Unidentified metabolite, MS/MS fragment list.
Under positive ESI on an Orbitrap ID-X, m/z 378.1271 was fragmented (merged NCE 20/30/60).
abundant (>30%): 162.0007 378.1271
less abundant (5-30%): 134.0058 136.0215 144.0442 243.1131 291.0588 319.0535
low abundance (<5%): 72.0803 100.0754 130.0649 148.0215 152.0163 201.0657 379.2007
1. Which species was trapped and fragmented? [M+H]+
2. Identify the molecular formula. C21H19N3O2S
3. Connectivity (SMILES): c1cccc2c1c(C(=O)c1cc3cccnc3s1)cn2CC(=O)NC(C)C
